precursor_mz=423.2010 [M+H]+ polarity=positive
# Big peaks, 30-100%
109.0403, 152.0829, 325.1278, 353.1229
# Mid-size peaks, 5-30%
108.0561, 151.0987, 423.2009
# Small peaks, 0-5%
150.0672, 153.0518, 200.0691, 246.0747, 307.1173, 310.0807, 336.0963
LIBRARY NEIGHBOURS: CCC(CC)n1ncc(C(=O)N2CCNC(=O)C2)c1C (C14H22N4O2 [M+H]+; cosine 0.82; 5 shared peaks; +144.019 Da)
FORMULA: C21H25F3N4O2
PRECURSOR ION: C21H26F3N4O2+
GROUPS: amide; lactam; benzene ring; piperazine; pyrazole; trifluoromethyl
SMILES: CCC(CC)n1nc(C)cc1C(=O)N1CCNC(=O)C1c1ccc(C(F)(F)F)cc1
INSTRUMENT: Bruker timsTOF Pro 2
COLLISION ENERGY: 20/40/60 eV combined
CCS: 199.2
